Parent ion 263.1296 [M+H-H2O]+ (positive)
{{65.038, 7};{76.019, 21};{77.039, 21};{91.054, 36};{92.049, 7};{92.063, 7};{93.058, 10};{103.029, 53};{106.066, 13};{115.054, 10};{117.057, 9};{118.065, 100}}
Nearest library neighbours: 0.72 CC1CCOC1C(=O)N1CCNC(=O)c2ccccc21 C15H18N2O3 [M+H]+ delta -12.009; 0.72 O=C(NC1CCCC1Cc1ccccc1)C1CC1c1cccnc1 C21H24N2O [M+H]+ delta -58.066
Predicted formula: C16H16N4O
What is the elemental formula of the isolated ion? C16H15N4+
Identify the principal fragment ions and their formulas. 118.065 C8H8N+, 103.029 C6H3N2+, 91.054 C7H7+
SMILES: CC(CNc1ccccc1)NC(=O)c1ccc(C#N)cn1
Instrument: Bruker timsTOF Pro 2
CE: 60 eV
CCS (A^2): 161.1
